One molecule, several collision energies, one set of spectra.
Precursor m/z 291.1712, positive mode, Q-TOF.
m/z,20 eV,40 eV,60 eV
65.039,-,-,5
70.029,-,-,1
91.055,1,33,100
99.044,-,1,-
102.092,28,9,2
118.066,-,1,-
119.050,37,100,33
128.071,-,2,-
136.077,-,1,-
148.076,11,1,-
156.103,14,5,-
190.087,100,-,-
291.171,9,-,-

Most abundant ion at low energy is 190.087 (C11H12NO2+); at high energy it is 91.055 (C7H7+).
Which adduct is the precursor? [M+H]+
Can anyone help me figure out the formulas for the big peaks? 190.087 C11H12NO2+, 156.103 C8H14NO2+, 148.076 C9H10NO+, 119.050 C8H7O+, 102.092 C5H12NO+, 91.055 C7H7+
What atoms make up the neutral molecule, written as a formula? C16H22N2O3
What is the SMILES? C1CN(C(=O)CCNC(=O)c2cccc(C)c2)CC(C)O1
Compound: 3-methyl-N-[3-(2-methylmorpholin-4-yl)-3-oxopropyl]benzamide
